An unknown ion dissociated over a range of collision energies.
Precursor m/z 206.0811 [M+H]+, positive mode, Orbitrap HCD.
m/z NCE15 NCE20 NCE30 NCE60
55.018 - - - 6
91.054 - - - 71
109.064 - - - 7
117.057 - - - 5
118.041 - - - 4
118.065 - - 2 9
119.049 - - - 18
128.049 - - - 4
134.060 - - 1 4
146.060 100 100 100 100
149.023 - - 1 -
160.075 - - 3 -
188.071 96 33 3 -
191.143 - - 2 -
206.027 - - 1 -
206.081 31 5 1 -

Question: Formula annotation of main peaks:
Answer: 188.071 C11H10NO2+, 146.060 C9H8NO+, 119.049 C8H7O+, 91.054 C7H7+
Question: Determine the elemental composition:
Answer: C11H11NO3
Question: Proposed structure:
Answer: O=C(O)CCN1Cc2ccccc2C1=O
